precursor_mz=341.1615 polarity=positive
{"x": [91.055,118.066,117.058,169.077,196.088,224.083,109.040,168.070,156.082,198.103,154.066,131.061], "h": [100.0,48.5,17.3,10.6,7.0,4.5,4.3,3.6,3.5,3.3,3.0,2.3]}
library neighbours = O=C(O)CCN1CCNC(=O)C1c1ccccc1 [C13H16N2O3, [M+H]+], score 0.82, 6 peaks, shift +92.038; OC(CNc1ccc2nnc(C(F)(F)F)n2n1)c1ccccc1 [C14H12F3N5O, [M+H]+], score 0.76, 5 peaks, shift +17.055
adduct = [M+H]+
neutral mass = 340.1535
formula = C18H20N4O3
diagnostic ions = 91.055 = benzyl/tropylium
smiles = c1ccc(NCc2nc(-c3ccoc3)no2)c(CN2CCOCC2)c1
instrument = Bruker timsTOF Pro 2
collision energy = 60 eV
